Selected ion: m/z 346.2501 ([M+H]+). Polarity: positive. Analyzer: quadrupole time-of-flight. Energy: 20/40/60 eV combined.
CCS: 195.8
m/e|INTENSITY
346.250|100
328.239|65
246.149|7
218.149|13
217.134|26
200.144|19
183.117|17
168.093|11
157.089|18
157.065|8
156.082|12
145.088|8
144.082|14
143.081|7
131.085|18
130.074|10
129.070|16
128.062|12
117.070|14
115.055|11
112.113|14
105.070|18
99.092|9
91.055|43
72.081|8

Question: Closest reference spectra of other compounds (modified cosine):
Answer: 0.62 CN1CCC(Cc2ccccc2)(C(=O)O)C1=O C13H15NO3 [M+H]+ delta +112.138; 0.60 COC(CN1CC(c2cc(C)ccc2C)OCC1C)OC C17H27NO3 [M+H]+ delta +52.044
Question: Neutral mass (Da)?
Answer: 345.2416
Question: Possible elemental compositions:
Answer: C19H36ClNO2 (-1.8 ppm), C20H31N3O2 (+3.5 ppm), C17H35N3O2S (-6.3 ppm), C25H31N (-8.2 ppm); 13 CHNOPSFCl formulas within 10 ppm
Question: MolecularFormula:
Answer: C20H31N3O2
Question: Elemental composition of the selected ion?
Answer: C20H32N3O2+
Question: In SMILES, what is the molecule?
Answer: CN1CCN(Cc2ccc(C(=O)N(CC(C)(C)O)C3CC3)cc2)CC1
